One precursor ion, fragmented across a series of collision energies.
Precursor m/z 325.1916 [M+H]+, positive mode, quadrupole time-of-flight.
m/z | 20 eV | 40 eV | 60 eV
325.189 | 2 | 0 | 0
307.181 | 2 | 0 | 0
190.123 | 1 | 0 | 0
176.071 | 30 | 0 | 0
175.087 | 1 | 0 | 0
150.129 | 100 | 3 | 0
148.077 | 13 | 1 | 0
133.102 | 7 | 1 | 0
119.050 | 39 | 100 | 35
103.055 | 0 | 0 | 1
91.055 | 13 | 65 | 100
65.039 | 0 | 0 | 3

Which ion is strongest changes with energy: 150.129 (C10H16N+) at the low end, 91.055 (C7H7+) at the high end.
fragments: 176.071 C10H10NO2+, 150.129 C10H16N+, 148.077 C9H10NO+, 119.050 C8H7O+, 91.055 C7H7+
formula: C20H24N2O2
smiles: Cc1cccc(C(=O)NCC(=O)NC(C)CCc2ccccc2)c1
name: 2-[(3-methylphenyl)formamido]-N-(4-phenylbutan-2-yl)acetamide
